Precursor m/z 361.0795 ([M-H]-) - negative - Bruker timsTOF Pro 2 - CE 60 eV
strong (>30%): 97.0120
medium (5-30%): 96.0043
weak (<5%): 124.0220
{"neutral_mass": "362.0856", "formula": "C18H19ClN2O2S", "fragments": "124.0220 C6H6NS-, 96.0043 C5H4S-", "smiles": "O=C(NC1(c2ccc(Cl)cc2)CCOCC1)c1scnc1C1CC1"}
